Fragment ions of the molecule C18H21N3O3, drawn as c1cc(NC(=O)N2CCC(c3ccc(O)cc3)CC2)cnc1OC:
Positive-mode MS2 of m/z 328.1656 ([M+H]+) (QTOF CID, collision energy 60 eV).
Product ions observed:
76.019	4
80.037	9
91.030	13
108.033	46
119.025	60
136.028	100
151.051	70
Ion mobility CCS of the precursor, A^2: 188.9
